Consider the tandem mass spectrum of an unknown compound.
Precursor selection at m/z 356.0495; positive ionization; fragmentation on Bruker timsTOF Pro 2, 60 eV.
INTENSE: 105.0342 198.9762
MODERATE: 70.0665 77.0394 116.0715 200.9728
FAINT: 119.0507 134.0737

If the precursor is [M+H]+, then M = 356.0495 - 1.0073 = 355.0422 Da.
Allowing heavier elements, C15H18BrNO4 fits at +0.9 ppm (RDBE 7).
Fragment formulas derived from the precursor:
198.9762 C8H8BrO+, loss of C7H11NO3
134.0737 C9H10O+, loss of C6H9BrNO3
116.0715 C5H10NO2+, loss of C10H9BrO2
105.0342 C7H5O+, loss of C8H14BrNO3
77.0394 C6H5+, loss of C9H14BrNO4; phenyl
70.0665 C4H8N+, loss of C11H11BrO4; pyrrolinium (proline/pyrrolidine immonium)
Bond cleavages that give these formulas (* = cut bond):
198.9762 *Cc1ccc(OC)c(Br)c1
134.0737 *CCc1ccc(OC)c(*)c1
116.0715 *N1CCCC1C(=O)O
105.0342 *c1ccc(OC)c(*)c1
Top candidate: (2R)-1-[3-(3-bromo-4-methoxyphenyl)propanoyl]pyrrolidine-2-carboxylic acid, C15H18BrNO4, SMILES c1(Br)cc(CCC(=O)N2CCCC2C(=O)O)ccc1OC
Similar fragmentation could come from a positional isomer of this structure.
